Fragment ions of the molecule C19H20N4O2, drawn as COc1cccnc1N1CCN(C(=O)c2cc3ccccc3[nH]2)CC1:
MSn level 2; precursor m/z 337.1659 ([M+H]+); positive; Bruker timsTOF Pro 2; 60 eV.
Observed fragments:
162.0797:3 = C9H10N2O+
151.0869:59 = C8H11N2O+
149.0714:5 = C8H9N2O+
144.0447:68 = C9H6NO+
136.0633:100 = C7H8N2O+
135.0556:63 = C7H7N2O+
134.0481:6 = C7H6N2O+
125.0711:6 = C6H9N2O+
121.0400:12 = C6H5N2O+
116.0497:70 = C8H6N+
110.0493:5 = C5H6N2O+
109.0522:4
95.0371:9
89.0389:93
78.0343:3 = C5H4N+
Ion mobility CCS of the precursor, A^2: 179.4
